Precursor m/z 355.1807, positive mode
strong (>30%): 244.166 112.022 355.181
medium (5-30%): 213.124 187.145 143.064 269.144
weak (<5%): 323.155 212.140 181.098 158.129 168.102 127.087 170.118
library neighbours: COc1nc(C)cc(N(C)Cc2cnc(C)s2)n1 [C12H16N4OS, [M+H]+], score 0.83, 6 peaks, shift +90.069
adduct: [M+H]+
neutral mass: 354.1726
formula: C16H26N4O3S
smiles: COCCC(=O)N1CCC(NC(=O)N(C)Cc2cnc(C)s2)CC1
instrument: Bruker timsTOF Pro 2
collision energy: 20 eV
ccs: 173.2
